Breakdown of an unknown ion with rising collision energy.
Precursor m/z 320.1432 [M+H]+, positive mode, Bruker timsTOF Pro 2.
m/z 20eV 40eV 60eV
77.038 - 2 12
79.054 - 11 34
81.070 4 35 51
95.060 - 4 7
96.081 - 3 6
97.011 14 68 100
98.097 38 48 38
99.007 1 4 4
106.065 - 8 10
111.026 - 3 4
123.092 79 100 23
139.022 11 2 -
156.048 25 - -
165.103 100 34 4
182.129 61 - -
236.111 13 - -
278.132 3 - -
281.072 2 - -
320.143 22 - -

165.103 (C9H13N2O+) rules the low-energy spectrum, and 97.011 (C5H5S+) rules the high-energy one.
Fragments	236.111 C13H18NOS+; 182.129 C9H16N3O+; 165.103 C9H13N2O+; 156.048 C7H10NOS+; 139.022 C7H7OS+; 123.092 C7H11N2+; 98.097 C6H12N+; 97.011 C5H5S+
Formula	C16H21N3O2S
Smiles	Cc1nc(C2(NC(=O)CCc3cccs3)CCCCC2)no1
